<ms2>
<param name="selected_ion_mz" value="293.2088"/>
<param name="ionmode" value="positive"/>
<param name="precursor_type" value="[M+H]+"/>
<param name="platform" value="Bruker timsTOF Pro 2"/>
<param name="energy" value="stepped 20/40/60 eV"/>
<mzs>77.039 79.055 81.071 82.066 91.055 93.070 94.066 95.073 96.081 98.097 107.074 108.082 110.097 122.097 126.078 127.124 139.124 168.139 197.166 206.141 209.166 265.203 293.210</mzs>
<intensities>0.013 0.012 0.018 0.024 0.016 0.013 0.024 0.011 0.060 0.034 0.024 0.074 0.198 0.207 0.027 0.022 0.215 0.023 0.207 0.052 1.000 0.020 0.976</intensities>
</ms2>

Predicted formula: C14H24N6O
Substructure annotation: amide, tertiary amine, piperidine
Structure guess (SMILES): C(C)(C)C(=O)NC1CC12CCN(Cc1nnn(C)n1)CC2
